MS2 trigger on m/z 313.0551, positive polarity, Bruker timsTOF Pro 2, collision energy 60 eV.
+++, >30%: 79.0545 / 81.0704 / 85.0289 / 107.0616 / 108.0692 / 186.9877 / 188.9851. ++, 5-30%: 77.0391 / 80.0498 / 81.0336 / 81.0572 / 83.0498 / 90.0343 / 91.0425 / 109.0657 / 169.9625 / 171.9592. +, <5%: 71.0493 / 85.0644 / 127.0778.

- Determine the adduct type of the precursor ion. [M+H]+
- Exact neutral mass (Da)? 312.0473
- Molecular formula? C13H17BrN2O2
- Fragment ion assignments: 186.9877 C6H8BrN2+; 108.0692 C6H8N2+; 107.0616 C6H7N2+; 85.0289 C4H5O2+; 81.0704 C6H9+; 81.0572 C5H7N+; 80.0498 C5H6N+; 79.0545 C6H7+
- Putative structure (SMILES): Cc1cnc(NC(=O)CCC2CCCO2)c(Br)c1
